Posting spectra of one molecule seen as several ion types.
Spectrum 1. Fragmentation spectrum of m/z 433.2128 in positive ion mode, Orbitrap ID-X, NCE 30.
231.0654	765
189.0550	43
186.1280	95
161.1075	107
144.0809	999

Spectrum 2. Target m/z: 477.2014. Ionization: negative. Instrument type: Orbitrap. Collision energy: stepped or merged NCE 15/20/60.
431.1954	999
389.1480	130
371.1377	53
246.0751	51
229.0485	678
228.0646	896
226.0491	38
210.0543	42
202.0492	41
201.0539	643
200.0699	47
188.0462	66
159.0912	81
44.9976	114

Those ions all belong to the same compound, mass 432.2055 from 433.2128 as [M+H]+; 432.2032 from 477.2014 as [M+HCOO]-.
Molecular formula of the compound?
C26H28N2O4
Which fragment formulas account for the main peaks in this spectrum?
from the [M+HCOO]- precursor, 431.1954 C26H27N2O4-; 389.1480 C23H21N2O4-; 228.0646 C13H10NO3-; 201.0539 C12H9O3-; 159.0912 C10H11N2-
To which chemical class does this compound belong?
Phenylpropanoids and polyketides > Coumarins and derivatives
Structural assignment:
Cc1cc(=O)oc2cc(OC(C)C)c(CCC(=O)NCCc3c[nH]c4ccccc34)cc12
